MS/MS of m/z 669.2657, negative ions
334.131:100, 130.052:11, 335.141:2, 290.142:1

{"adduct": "[2M-H]-", "formula": "C17H21NO6", "smiles": "CCOc1cccc2c1OCC(C(=O)N1CCOC(C(=O)O)C1)C2", "name": "4-(8-ethoxy-3,4-dihydro-2H-1-benzopyran-3-carbonyl)morpholine-2-carboxylic acid", "instrument": "Bruker timsTOF Pro 2", "collision_energy": "stepped 20/40/60 eV", "ccs": "243.4"}
